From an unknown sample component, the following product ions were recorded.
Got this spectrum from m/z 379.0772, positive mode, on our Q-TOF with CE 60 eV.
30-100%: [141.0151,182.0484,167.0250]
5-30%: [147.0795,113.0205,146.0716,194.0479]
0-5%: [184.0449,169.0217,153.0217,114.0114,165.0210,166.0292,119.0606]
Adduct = [M+H]+
Formula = C17H13ClF2N4O2
Smiles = Cn1c(NC(=O)CNC(=O)c2ccc(F)cc2F)nc2cc(Cl)ccc21
